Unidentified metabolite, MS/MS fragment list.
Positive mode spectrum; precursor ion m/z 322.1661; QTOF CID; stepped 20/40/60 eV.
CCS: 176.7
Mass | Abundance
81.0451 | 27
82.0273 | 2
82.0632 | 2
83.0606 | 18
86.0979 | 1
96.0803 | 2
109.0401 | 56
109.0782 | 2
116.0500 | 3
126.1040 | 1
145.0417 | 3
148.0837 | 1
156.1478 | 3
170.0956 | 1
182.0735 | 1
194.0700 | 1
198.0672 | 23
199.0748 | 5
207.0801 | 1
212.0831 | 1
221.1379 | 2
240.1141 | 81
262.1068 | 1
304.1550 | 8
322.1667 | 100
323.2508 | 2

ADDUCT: [M+H]+
FORMULA: C18H19N5O
SMILES: Cn1cncc1C(=O)Nc1ccccc1-c1ncc2n1CCCC2
NAME: N-(2-{5H,6H,7H,8H-imidazo[1,5-a]pyridin-3-yl}phenyl)-1-methyl-1H-imidazole-5-carboxamide
